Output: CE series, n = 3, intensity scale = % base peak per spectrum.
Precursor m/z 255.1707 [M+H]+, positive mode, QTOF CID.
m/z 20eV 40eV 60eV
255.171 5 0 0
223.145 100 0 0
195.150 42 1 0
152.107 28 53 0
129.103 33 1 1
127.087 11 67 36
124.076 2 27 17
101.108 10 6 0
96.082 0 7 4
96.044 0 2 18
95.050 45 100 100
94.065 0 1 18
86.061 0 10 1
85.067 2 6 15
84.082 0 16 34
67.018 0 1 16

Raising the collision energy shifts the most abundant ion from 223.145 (C12H19N2O2+) to 95.050 (C6H7O+).
Propose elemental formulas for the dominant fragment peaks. 223.145 C12H19N2O2+; 195.150 C11H19N2O+; 152.107 C9H14NO+; 129.103 C6H13N2O+; 127.087 C6H11N2O+; 124.076 C7H10NO+; 101.108 C5H13N2+; 96.044 C5H6NO+. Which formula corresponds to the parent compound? C13H22N2O3. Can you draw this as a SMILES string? COC1(CC(=O)N2CCCNC(=O)C2C)CCC1.
